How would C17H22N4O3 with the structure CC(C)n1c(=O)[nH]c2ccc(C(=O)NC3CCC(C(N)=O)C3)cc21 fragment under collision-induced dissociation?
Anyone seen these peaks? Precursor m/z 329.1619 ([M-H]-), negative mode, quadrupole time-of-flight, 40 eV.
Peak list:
>30%: 133.0410 [C7H5N2O-], 175.0874 [C10H11N2O-], 202.0623 [C10H8N3O2-], 269.1047 [C14H13N4O2-], 287.1158 [C14H15N4O3-], 311.1517 [C17H19N4O2-], 329.1630 [C17H21N4O3-]. 5-30%: 132.0333 [C7H4N2O-], 158.0357 [C8H4N3O-], 160.0278 [C8H4N2O2-], 176.0467 [C8H6N3O2-], 200.0827 [C11H10N3O-], 218.0932 [C11H12N3O2-], 242.0938 [C13H12N3O2-].
